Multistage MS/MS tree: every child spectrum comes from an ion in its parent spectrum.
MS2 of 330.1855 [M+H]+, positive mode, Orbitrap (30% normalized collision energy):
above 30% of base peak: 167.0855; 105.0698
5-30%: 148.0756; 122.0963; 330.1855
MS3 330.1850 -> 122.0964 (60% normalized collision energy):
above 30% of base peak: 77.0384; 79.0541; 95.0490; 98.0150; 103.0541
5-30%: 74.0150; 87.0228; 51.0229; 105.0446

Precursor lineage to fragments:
C23H24NO+ -(C15H12O)-> C8H12N+
Formula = C23H23NO
Smiles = O=C(CC(c1ccccc1)c1ccccc1)NCCc1ccccc1
